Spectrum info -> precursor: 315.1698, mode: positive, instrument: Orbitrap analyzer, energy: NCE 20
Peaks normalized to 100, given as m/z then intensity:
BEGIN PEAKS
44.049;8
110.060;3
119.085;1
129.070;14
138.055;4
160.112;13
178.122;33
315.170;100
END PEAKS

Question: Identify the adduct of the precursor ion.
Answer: [M+H]+
Question: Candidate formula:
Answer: C18H22N2O3
Question: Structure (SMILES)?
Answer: c12ccccc1COC(CN(C)C(=O)Cc1c(C)noc1C)C2
